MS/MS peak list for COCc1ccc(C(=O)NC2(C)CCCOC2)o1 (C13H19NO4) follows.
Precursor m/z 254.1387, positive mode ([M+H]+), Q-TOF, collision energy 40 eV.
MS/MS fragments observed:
- 79.019;167
- 81.034;76
- 81.071;28
- 96.045;280
- 99.081;103
- 111.045;219
- 124.040;1000
- 138.055;32
- 139.040;165
- 156.066;44
CCS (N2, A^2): 157.6
